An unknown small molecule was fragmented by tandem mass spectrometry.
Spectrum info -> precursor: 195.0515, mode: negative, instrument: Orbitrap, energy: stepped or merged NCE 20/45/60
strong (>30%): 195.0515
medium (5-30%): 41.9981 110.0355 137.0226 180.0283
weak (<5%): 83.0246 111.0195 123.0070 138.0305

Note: [M-H]- assumed; M = 195.0515 + 1.0073 = 196.0588 Da.
Got 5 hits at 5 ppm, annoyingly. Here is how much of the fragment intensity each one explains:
C7H16O2S2 -2.0 ppm, 0%
C6H12O7 +2.4 ppm, 0%
C5H10F2N4S -3.3 ppm, 23%
C7H8N4O3 -4.4 ppm, 100%
C7H11ClF2N2 +4.6 ppm, 0%
Under C7H8N4O3, m/z 41.9981 reads as CNO-; under C5H10F2N4S it has no valid formula.
Formula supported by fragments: C7H8N4O3, -4.4 ppm, RDBE 6.
Annotated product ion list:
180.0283 C6H4N4O3-, loss of a methyl radical (CH3)
41.9981 CNO-, loss of C6H7N3O2; cyanate
Verdict: 1,3-Dimethyluric acid, formula C7H8N4O3, SMILES Cn1c(=O)c2[nH]c(=O)[nH]c2n(C)c1=O.
Superclass/class: Purines and purine derivatives
